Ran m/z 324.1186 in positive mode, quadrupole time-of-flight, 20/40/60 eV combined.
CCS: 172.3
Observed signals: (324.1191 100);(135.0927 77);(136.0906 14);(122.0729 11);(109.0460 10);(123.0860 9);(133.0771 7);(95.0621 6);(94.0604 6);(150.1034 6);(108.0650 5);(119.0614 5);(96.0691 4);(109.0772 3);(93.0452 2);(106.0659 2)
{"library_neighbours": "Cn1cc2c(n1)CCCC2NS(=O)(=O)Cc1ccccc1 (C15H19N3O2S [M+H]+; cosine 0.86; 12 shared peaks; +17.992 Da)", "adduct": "[M+H]+", "neutral_mass": "323.1104", "candidate_formulas": "C15H18FN3O2S (+2.9 ppm), C11H18FN3O7 (-4.8 ppm), C9H21Cl2F2N5O (+6.8 ppm), C11H22Cl2F3N3 (-9.2 ppm); 57 CHNOPSFCl formulas within 10 ppm", "formula": "C15H18FN3O2S", "diagnostic_ions": "109.0460 = fluorobenzyl", "smiles": "c1(CS(=O)(=O)NC2CCCc3c2cnn3C)ccccc1F"}
